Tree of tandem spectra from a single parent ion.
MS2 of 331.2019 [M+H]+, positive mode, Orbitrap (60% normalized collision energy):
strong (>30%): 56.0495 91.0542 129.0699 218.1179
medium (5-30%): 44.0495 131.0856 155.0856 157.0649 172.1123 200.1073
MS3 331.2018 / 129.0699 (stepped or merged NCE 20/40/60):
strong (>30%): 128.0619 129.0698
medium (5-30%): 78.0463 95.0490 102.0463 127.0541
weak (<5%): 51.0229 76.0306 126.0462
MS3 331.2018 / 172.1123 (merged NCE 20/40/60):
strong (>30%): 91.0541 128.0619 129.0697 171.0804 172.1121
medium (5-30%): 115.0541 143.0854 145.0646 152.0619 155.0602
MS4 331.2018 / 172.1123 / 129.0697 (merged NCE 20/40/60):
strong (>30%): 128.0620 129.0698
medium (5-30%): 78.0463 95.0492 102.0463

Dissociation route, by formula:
C19H27N2O3+, minus C9H18N2O3 gives C10H9+
C19H27N2O3+, minus C7H13NO3 gives C12H14N+, minus C2H5N gives C10H9+
{"formula": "C19H26N2O3", "smiles": "CC(C(=O)NC1CCCC1)N1CC(C(=O)O)C(c2ccccc2)C1"}
